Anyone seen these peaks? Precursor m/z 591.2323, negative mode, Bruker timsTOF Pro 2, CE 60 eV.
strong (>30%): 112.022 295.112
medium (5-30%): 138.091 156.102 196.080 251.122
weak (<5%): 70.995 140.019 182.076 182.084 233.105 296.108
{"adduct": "[2M-H]-", "formula": "C14H20N2O3S", "name": "3-[1-(2-ethyl-1,3-thiazole-5-carbonyl)piperidin-3-yl]propanoic acid", "smiles": "c1nc(CC)sc1C(=O)N1CCCC(CCC(=O)O)C1"}
